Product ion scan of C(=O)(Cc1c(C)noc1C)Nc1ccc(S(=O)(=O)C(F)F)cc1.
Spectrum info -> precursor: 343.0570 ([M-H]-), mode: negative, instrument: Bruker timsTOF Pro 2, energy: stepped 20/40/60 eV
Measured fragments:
(91.0435 4)
(92.0514 4)
(107.0380 5)
(110.0617 19)
(118.0303 22)
(134.0247 3)
(155.0051 9)
(181.9921 17)
(187.0641 3)
(206.0096 10)
(228.0912 25)
(343.0575 100)
Collision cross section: 176.8
